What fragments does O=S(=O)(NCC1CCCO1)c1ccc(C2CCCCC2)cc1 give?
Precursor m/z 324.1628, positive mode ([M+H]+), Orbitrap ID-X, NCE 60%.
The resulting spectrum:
strong (>30%): 67.0539 84.0804 91.0539
medium (5-30%): 56.0492 57.0696 81.0695 85.0644 105.0695 117.0696 131.0853 177.1273
